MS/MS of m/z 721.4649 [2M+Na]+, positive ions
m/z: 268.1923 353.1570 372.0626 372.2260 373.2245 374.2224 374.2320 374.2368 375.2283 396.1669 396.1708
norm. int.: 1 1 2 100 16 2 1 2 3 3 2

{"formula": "C19H31N3O3", "smiles": "CCC(OC1CCCCC1)C(=O)N1CCOC(C)(c2cnn(C)c2)C1", "instrument": "Bruker timsTOF Pro 2", "collision_energy": "40 eV", "ccs": "273.4"}
